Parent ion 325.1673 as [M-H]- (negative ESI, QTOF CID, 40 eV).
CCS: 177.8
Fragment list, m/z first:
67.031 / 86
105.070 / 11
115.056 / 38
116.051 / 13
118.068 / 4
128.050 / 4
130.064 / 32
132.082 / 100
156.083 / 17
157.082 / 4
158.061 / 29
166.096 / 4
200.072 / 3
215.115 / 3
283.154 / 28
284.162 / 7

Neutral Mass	326.1743
Precursor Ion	C18H21N4O2-
Formula	C18H22N4O2
Groups	amide, benzene ring, pyrazole
Smiles	CC(=O)N1Cc2ccccc2CC1C(=O)NCCCn1cccn1
